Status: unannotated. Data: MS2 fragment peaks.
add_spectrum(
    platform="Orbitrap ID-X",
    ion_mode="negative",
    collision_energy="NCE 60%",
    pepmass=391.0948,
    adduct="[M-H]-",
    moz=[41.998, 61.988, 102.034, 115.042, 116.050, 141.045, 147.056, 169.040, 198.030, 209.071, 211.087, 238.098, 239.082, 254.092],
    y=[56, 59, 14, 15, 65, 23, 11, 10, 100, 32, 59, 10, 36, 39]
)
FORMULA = C21H17ClN4O2
GROUPS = amide, benzene ring, indole, pyrrolidine, aryl chloride
NAME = 4-{2-[3-(3-CHLOROPHENYL)-1,2,4-OXADIAZOL-5-YL]PYRROLIDINE-1-CARBONYL}-1H-INDOLE
SMILES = O=C(c1cccc2[nH]ccc12)N1CCCC1c1nc(-c2cccc(Cl)c2)no1
